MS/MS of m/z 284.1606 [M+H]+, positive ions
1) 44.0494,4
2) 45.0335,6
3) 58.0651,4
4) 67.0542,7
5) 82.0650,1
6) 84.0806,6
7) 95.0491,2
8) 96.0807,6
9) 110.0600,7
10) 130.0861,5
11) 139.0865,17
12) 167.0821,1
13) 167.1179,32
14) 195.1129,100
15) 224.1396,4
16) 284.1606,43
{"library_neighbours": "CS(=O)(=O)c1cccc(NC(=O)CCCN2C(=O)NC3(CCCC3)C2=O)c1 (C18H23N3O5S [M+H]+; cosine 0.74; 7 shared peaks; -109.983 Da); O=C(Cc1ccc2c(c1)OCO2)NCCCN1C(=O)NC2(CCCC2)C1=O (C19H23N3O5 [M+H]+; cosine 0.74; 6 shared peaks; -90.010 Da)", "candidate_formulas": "C13H21N3O4 (+0.4 ppm), C13H27ClFNS (-1.2 ppm), C10H22FN3O5 (-3.6 ppm); 6 CHNOPSFCl formulas within 5 ppm", "formula": "C13H21N3O4", "smiles": "COCC(=O)NCCCN1C(=O)NC2(CCCC2)C1=O", "instrument": "Orbitrap ID-X", "collision_energy": "merged NCE 20/30/60"}
